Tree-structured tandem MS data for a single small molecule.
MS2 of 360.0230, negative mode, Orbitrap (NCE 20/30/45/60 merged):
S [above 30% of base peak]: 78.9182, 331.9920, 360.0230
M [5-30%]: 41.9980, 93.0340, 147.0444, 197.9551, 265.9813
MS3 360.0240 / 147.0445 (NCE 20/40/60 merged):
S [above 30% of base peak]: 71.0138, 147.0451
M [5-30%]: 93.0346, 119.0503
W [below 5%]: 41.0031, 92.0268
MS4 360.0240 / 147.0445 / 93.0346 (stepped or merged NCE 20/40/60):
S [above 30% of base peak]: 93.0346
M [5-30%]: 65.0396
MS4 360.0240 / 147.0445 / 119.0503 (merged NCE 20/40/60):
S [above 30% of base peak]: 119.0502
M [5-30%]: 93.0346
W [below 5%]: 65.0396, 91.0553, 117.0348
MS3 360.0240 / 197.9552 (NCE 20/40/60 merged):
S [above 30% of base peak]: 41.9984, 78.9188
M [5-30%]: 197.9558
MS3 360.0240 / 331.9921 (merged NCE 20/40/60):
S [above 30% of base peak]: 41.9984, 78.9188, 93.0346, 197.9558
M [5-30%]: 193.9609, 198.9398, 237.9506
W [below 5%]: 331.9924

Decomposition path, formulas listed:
C17H15BrNO3-, minus C8H8BrNO gives C9H7O2-, minus C3H2O gives C6H5O-
C17H15BrNO3-, minus C8H8BrNO gives C9H7O2-, minus CO gives C8H7O-
C17H15BrNO3-, minus C10H10O2 gives C7H5BrNO-
C17H15BrNO3-, minus C2H4 gives C15H11BrNO3-
Adduct: [M-H]-
Formula: C17H16BrNO3
Smiles: c12ccccc1C(O)(CNC(=O)c1cccc(Br)c1)CCO2
